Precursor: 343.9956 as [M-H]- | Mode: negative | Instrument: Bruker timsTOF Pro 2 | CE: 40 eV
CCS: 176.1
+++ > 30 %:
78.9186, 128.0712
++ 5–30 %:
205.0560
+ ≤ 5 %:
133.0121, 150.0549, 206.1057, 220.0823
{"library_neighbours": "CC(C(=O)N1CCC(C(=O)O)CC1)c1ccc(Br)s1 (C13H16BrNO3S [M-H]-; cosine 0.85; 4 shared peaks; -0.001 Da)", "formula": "C13H16BrNO3S", "smiles": "CC(C(=O)N1CCC(C)(C(=O)O)C1)c1ccc(Br)s1", "name": "1-[2-(5-bromothiophen-2-yl)propanoyl]-3-methylpyrrolidine-3-carboxylic acid"}
